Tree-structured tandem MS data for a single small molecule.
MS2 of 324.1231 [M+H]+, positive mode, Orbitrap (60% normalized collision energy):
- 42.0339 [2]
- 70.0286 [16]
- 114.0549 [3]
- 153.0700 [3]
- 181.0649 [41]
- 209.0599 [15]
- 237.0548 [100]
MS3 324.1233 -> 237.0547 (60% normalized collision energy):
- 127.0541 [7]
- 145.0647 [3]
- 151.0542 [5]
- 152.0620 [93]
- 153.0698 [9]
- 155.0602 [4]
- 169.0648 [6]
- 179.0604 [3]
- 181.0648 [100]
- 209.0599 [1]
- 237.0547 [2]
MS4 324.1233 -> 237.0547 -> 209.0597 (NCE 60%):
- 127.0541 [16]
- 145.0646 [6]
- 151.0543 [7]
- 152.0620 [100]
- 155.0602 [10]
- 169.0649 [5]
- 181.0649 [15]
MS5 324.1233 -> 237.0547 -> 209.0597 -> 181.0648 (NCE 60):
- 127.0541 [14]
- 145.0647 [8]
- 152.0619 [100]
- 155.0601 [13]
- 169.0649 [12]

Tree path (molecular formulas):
C19H18NO4+ -(C4H9NO)-> C15H9O3+ -(CO)-> C14H9O2+ -(CO)-> C13H9O+
formula	C19H17NO4
smiles	C1CN(C(=O)c2c(-c3ccccc3)oc3ccc(O)cc23)CCO1
